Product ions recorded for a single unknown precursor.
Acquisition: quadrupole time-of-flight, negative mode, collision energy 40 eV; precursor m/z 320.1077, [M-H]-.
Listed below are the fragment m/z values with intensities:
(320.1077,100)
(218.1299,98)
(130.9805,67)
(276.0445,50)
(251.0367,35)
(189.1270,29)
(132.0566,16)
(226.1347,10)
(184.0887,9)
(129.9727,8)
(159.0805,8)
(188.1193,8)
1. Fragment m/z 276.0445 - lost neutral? C3H8
2. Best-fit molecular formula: C15H19N3O3S
3. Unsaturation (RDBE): 8
4. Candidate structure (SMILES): c1c(NS(=O)(=O)c2ccoc2)cnc(N2CCCCC2)c1C
5. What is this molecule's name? N-[5-methyl-6-(piperidin-1-yl)pyridin-3-yl]furan-3-sulfonamide
